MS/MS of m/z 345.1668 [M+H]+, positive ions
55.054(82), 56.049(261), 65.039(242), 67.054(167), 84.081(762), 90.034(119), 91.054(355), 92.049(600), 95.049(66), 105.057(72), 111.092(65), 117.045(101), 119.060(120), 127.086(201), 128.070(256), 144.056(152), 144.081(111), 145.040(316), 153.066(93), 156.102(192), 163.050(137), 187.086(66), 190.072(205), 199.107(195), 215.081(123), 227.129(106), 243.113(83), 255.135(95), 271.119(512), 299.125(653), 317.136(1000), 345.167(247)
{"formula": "C16H20N6O3", "smiles": "CCOC(=O)N1CCC(NC(=O)c2nnn(-c3ccccc3)n2)CC1", "instrument": "Orbitrap ID-X, MSn scans merged into one pseudo-MS2", "collision_energy": "stepped or merged NCE 15/20/40/60"}
